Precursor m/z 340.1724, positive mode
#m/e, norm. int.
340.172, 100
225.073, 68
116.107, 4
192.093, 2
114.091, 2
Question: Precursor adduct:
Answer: [M+H]+
Question: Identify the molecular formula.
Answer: C21H25NOS
Question: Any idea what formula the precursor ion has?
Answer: C21H26NOS+
Question: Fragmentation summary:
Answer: 225.073 C15H13S+, 116.107 C6H14NO+
Question: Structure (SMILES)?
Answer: Cc1ccc2c(c1)C(OC1CCN(C)CC1)c1ccccc1CS2
Question: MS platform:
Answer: Orbitrap ID-X
Question: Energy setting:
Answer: NCE 20
